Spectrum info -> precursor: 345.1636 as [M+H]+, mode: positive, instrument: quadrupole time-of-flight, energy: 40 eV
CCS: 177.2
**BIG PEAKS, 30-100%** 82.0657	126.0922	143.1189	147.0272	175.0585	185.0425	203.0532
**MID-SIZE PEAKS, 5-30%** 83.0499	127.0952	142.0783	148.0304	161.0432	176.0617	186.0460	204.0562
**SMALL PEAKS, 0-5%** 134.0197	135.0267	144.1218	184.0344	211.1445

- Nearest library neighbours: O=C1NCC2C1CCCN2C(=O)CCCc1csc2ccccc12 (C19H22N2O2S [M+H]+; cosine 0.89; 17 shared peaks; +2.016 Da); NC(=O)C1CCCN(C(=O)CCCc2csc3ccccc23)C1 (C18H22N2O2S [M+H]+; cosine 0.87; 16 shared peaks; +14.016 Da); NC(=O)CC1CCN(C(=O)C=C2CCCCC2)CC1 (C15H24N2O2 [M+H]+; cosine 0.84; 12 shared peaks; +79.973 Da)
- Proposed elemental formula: C19H24N2O2S
- Calc. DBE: 9
- List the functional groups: amide, benzene ring, piperidine, thiophene
- SMILES: NC(=O)CC1CCN(C(=O)CCCc2csc3ccccc23)CC1
